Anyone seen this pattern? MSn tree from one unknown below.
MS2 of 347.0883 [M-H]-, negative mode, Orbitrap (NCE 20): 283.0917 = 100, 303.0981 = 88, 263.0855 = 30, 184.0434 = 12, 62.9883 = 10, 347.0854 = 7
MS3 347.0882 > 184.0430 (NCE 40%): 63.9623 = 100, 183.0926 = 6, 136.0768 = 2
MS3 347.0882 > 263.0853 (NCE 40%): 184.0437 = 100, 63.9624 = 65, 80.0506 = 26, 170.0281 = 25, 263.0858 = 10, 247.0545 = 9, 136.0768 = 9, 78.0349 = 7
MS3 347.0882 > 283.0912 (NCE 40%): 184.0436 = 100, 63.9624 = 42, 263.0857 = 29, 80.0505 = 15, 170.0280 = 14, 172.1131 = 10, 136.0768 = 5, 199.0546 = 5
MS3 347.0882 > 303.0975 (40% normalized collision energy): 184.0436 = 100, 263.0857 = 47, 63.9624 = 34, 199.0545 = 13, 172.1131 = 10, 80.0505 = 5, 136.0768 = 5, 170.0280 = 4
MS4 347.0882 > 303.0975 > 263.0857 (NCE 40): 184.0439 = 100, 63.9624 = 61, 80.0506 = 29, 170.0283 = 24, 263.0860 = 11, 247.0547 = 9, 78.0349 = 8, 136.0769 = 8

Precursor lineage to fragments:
C14H17F2N2O4S- -(CHFO2)-> C13H16FN2O2S-
C14H17F2N2O4S- -(CO2)-> C13H17F2N2O2S- -(F2H2)-> C13H15N2O2S-
Neutral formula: C14H18F2N2O4S
Structure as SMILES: CN(C)c1cccc(S(=O)(=O)N2CCC(F)(F)C(C(=O)O)C2)c1
